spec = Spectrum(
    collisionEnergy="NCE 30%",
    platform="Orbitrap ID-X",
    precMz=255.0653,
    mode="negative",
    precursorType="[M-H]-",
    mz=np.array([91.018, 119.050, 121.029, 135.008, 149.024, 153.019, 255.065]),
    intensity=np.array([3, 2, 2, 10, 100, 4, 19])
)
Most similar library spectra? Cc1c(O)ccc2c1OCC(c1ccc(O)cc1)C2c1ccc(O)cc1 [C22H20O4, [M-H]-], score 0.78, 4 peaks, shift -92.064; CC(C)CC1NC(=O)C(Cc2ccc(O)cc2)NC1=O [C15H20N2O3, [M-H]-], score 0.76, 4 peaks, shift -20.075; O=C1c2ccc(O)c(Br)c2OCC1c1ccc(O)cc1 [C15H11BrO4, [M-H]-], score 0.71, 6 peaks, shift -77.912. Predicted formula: C15H12O4. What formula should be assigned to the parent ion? C15H11O4-. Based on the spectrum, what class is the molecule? Isoflavonoids / Isoflavans. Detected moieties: ketone; phenol; benzene ring. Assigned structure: O=C1c2ccc(O)cc2OCC1c1ccc(O)cc1. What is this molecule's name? dihydrodaidzein. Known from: Pericopsis mooniana, Glycyrrhiza uralensis.
